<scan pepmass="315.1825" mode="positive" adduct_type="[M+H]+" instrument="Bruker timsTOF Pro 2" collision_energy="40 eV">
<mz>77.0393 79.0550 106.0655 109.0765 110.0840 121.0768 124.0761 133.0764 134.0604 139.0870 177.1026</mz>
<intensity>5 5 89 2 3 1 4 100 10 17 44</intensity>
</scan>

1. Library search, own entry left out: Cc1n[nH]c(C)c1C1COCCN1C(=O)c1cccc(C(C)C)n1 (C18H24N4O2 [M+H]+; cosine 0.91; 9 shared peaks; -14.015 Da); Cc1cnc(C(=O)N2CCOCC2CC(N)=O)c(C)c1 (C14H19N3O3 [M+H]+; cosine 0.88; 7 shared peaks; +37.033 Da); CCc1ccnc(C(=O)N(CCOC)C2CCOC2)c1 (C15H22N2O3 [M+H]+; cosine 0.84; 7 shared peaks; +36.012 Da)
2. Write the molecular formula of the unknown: C17H22N4O2
3. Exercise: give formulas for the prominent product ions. 177.1026 C10H13N2O+; 133.0764 C8H9N2+; 106.0655 C7H8N+
4. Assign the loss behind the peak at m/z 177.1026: C7H10N2O
5. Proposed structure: Cc1n[nH]c(C)c1C1COCCN1C(=O)c1ncc(C)cc1C
